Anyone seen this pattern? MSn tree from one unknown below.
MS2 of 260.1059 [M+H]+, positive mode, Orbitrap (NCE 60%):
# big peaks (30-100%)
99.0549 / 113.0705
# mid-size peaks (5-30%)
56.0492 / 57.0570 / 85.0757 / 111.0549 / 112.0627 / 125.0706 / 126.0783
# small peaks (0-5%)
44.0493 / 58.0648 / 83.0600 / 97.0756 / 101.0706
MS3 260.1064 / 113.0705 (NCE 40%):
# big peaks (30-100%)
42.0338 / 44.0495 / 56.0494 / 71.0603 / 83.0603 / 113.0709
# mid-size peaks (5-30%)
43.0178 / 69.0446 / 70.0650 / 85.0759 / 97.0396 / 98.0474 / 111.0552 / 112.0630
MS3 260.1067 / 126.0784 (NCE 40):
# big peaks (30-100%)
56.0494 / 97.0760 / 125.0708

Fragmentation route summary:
C10H18N3O3S+, minus C5H9NO2S gives C5H9N2O+
C10H18N3O3S+, minus C4H8NO2S gives C6H10N2O+
What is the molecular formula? C10H17N3O3S
Please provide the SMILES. CN1CC2CN(S(=O)(=O)C3CC3)CCN2C1=O
